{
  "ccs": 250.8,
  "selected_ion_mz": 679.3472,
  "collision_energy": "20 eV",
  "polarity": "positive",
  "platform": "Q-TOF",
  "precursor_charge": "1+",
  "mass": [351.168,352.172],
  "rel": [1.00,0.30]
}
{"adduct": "[2M+Na]+", "neutral_mass": "328.1787", "formula": "C19H24N2O3", "fragments": "351.168 C19H24N2NaO3+"}
